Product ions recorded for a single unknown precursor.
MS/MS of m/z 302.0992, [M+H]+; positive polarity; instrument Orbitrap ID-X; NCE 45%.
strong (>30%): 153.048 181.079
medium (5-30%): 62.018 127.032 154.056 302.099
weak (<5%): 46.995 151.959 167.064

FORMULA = C12H19N3O2S2
SMILES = Cc1cnc(N2CCCC(NS(=O)(=O)C3CC3)C2)s1
NAME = N-[1-(5-methyl-1,3-thiazol-2-yl)piperidin-3-yl]cyclopropanesulfonamide
